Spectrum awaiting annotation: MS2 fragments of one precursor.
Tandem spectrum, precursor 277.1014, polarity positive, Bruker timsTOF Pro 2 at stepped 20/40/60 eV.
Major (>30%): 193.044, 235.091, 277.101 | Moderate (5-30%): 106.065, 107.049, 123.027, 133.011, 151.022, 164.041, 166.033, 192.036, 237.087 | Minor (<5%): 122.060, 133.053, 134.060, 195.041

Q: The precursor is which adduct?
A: [M+H]+
Q: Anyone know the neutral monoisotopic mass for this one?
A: 276.0932
Q: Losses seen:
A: C2H2O (ketene) to 235.091
Q: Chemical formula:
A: C14H16N2O2S
Q: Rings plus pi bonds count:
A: 8
Q: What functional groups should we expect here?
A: amide; benzene ring; thiazole
Q: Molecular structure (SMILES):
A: CCCOc1ccc(-c2csc(NC(C)=O)n2)cc1
